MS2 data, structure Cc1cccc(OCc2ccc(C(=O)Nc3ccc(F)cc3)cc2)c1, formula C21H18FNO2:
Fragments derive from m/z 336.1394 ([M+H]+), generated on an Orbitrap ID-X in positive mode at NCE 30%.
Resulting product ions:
mass_to_charge: [118.041, 126.055, 185.037, 185.074, 200.087, 213.069, 225.091, 228.082, 229.090, 336.139]
intensity: [44, 5, 5, 9, 12, 7, 7, 100, 75, 9]
ann: ["C8H6O+", null, null, null, "C13H11FN+", null, "C15H13O2+", "C14H11FNO+", "C14H12FNO+", "C21H19FNO2+"]
